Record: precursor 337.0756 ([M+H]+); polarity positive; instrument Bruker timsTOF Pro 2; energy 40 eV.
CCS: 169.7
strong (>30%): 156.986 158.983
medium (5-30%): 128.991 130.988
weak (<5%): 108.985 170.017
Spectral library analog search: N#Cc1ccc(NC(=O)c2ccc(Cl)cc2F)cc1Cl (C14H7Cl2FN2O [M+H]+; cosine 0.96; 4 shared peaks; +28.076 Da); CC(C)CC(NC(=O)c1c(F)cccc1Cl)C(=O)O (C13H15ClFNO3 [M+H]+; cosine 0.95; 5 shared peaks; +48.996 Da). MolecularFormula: C16H14ClFN2O3. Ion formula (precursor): C16H15ClFN2O3+. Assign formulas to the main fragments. 156.986 C7H3ClFO+; 128.991 C6H3ClF+. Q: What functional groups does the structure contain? ester; amide; methoxy; benzene ring; pyridine; aryl fluoride; aryl chloride. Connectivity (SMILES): COC(=O)CN(C(=O)c1cccc(F)c1Cl)c1cccc(C)n1.
